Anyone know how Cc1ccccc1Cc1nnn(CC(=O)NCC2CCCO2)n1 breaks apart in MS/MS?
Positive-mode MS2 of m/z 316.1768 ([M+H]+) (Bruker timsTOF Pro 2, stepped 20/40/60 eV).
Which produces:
large (30-100%): 105.0706. medium (5-30%): 159.0926 316.1775 273.1604 131.0740 77.0392 142.0872 103.0550. small (0-5%): 79.0549 288.1713 187.0873 130.0658 100.0399 84.0813 189.1034 85.0655.
